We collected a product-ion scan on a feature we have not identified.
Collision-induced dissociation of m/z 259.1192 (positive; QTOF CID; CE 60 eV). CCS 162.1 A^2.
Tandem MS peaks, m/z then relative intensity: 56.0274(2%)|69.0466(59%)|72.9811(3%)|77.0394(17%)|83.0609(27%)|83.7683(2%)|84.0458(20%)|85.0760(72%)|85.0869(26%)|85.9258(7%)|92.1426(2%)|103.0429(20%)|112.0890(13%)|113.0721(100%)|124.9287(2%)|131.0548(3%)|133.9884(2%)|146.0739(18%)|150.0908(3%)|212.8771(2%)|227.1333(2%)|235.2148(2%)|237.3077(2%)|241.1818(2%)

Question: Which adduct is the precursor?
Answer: [M+H]+
Question: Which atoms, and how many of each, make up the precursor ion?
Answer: C13H15N4O2+
Question: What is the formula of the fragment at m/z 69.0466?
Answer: C3H5N2+
Question: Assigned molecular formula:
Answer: C13H14N4O2
Question: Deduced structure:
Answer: CN1CCN(c2nc(-c3ccccc3)no2)CC1=O
